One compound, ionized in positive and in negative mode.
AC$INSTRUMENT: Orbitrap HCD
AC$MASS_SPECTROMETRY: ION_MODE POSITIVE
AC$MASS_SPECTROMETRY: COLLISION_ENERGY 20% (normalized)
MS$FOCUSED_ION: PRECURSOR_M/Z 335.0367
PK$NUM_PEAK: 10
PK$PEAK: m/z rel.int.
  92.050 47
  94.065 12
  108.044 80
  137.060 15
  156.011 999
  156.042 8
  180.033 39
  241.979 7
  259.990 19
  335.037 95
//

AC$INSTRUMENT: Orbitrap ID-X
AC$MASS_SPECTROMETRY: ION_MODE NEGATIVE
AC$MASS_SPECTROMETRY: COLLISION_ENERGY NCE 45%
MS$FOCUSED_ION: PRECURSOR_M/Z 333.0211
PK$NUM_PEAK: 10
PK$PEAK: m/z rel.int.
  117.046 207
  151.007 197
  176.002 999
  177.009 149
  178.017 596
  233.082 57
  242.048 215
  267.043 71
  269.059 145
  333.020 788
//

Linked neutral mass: 334.0294 from 335.0367 as [M+H]+, 334.0284 from 333.0211 as [M-H]-
1. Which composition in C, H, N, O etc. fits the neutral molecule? C14H11ClN4O2S
2. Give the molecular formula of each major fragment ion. from the [M-H]- precursor, 178.017 C8H5ClN3-, 177.009 C8H4ClN3-, 176.002 C8H3ClN3-
3. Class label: Benzenoids > Benzene and substituted derivatives > Benzenesulfonamides
4. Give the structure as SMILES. Nc1ccc(S(=O)(=O)Nc2cnc3c(Cl)cccc3n2)cc1
5. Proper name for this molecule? Chlorsulfaquinoxaline
